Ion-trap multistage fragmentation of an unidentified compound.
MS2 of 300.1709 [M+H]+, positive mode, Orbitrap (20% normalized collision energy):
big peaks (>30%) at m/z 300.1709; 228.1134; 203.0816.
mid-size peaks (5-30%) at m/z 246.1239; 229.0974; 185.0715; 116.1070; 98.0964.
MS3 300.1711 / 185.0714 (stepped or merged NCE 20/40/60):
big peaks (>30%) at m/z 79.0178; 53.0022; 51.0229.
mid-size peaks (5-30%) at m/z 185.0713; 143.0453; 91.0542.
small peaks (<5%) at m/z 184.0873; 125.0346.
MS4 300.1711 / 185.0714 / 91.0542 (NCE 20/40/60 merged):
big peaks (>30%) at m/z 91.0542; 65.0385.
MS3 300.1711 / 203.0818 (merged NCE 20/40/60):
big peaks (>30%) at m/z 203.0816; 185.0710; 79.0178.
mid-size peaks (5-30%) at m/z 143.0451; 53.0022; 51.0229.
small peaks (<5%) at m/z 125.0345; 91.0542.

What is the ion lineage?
C17H22N3O2+, minus C6H13NO gives C11H9N2O+, minus C4H2N2O gives C7H7+
C17H22N3O2+, minus C6H11N gives C11H11N2O2+
Deduce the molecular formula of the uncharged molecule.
C17H21N3O2
Enter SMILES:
CCC1CN(C(=O)c2cc(Cc3ccccc3)[nH]n2)CCO1
